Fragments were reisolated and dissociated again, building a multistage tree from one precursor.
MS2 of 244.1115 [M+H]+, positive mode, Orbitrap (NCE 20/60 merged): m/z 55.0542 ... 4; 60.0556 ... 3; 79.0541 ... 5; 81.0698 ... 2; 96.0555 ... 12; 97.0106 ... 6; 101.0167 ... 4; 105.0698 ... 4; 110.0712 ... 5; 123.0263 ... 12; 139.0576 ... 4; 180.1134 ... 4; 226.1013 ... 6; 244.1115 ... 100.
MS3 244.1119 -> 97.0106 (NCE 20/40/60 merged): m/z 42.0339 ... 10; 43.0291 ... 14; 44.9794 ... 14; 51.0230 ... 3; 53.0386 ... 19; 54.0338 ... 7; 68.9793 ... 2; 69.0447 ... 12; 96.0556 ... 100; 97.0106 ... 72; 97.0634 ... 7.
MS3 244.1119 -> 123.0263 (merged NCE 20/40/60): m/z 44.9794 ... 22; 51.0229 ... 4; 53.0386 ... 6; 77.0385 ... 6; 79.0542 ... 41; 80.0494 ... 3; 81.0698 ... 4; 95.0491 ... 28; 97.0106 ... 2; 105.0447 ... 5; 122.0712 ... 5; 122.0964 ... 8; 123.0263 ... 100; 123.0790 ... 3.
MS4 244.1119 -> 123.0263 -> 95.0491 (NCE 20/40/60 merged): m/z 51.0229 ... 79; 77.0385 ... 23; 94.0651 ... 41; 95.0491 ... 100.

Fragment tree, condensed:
C10H18N3O2S+ -(C5H13N3O2)-> C5H5S+
C10H18N3O2S+ -(C3H11N3O2)-> C7H7S+
Neutral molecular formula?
C10H17N3O2S
2D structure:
NC1=NC2C(CSC2CCCCC(=O)O)N1
